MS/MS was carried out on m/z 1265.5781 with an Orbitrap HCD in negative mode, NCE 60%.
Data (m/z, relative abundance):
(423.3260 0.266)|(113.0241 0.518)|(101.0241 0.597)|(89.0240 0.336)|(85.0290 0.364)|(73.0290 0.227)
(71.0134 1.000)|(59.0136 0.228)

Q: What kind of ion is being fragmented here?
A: [M-H]-
Q: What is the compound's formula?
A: C59H94O29
Q: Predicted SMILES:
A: CC1(C)CCC2(C(=O)OC3OC(COC4OC(CO)C(O)C(O)C4OC4OC(CO)C(O)C(O)C4O)C(O)C(OC4OC(CO)C(O)C(O)C4O)C3O)CCC3(C)C(=CCC4C5(C)CCC(OC6OCC(O)C(O)C6O)C(C)(C(=O)O)C5CCC43C)C2C1
